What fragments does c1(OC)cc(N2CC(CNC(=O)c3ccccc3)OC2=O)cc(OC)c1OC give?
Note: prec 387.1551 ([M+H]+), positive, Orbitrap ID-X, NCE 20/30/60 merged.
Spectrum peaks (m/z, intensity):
77.038: 3 = C6H5+ / 95.049: 18 / 105.033: 100 = C7H5O+ / 160.076: 3 = C10H10NO+ / 168.078: 3 = C9H12O3+ / 176.071: 2 = C10H10NO2+ / 178.086: 3 = C10H12NO2+ / 190.086: 18 = C11H12NO2+ / 191.094: 8 = C11H13NO2+ / 192.066: 4 = C10H10NO3+ / 196.097: 2 = C10H14NO3+ / 207.089: 2 = C11H13NO3+ / 222.112: 43 = C12H16NO3+ / 266.102: 6 = C13H16NO5+ / 343.165: 20 = C19H23N2O4+ / 387.155: 11 = C20H23N2O6+
